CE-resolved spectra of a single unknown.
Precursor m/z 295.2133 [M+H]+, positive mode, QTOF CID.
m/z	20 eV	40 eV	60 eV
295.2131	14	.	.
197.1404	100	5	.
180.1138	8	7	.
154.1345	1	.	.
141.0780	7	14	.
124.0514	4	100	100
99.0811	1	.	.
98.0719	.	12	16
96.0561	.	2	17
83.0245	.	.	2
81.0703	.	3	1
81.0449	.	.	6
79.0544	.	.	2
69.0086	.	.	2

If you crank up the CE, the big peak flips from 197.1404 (C9H17N4O+) to 124.0514 (C5H6N3O+).
1. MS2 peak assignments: 197.1404 C9H17N4O+, 141.0780 C5H9N4O+, 124.0514 C5H6N3O+, 98.0719 C4H8N3+, 96.0561 C4H6N3+
2. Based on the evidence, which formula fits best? C15H26N4O2
3. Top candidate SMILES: CCC(C)n1nc(NC(=O)NC2(C)CCOCC2)cc1C
